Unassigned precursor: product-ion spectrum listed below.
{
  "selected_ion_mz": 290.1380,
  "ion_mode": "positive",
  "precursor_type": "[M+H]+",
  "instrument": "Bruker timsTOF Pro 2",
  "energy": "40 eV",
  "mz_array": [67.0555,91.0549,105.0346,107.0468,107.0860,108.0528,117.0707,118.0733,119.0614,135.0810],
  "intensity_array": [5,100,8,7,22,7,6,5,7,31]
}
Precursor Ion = C16H20NO4+
Diagnostic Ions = 91.0549 = benzyl/tropylium
Formula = C16H19NO4
Smiles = CCOc1ccccc1CNC(=O)C1(C(=O)O)CC=CC1
